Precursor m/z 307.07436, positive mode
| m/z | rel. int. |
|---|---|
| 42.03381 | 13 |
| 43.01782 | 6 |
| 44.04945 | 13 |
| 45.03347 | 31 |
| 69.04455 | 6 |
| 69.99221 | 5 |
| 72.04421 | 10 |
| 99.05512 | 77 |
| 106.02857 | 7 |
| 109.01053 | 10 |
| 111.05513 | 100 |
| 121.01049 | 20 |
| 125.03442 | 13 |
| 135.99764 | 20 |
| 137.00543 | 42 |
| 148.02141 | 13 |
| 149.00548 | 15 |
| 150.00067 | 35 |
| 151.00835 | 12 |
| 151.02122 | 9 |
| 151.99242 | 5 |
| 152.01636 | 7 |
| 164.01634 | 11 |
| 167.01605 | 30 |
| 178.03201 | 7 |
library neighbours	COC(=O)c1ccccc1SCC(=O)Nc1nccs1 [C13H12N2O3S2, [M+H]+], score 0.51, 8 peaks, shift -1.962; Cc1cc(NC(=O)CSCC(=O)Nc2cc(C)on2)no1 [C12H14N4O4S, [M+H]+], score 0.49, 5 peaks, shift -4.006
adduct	[M+H]+
candidate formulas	C12H16FO6P (+0.8 ppm), C14H14N2O4S (-1.1 ppm), C11H12F2N2O6 (+2.4 ppm), C11H15FN2O5S (-4.9 ppm); 37 CHNOPSFCl formulas within 5 ppm
formula	C14H14N2O4S
smiles	COC(=O)c1ccccc1SCC(=O)Nc1cc(C)on1
instrument	Orbitrap ID-X
collision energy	NCE 60%
